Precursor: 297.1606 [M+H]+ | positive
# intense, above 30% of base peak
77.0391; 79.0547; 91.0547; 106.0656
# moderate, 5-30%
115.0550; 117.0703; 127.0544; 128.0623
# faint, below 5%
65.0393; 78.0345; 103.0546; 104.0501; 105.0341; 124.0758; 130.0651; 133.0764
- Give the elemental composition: C18H20N2O2
- Diagnostic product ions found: 91.0547 = benzyl/tropylium, 77.0391 = phenyl
- Assigned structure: Cc1cnc(C(=O)NC2CCOC2c2ccccc2)cc1C
- MS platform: Bruker timsTOF Pro 2
- Collision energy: 60 eV
- Collision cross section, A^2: 178.0
